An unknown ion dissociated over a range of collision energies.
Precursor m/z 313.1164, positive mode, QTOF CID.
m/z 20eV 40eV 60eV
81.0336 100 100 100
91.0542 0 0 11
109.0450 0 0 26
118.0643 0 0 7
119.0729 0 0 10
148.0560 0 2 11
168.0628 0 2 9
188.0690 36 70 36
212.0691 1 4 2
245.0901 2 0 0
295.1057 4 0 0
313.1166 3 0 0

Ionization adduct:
[M+H]+
What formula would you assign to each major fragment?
188.0690 C9H9F3N+, 148.0560 C9H7FN+, 91.0542 C7H7+, 81.0336 C5H5O+
Formula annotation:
C15H15F3N2O2
Resolved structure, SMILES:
O=C(CNc1cccc(CC(F)(F)F)c1)NCc1ccco1
